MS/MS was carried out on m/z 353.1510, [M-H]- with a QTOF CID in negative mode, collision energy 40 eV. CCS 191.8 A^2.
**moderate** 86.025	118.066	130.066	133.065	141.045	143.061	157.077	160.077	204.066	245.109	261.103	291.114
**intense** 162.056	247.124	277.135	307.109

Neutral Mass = 354.1580
Formula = C20H22N2O4
Rdbe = 11
Smiles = c1ccccc1C(C)(COC)NC(=O)c1cccc(N2CCOC2=O)c1
